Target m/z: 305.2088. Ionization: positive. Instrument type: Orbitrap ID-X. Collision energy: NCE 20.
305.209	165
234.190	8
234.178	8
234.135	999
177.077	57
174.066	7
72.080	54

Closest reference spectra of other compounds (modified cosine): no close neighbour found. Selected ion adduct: [M+H]+. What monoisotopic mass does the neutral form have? 304.2012. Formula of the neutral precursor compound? C15H24N6O. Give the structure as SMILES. C1CN(C)CCN1c1nccc(CNC(=O)N2CCCC2)n1.
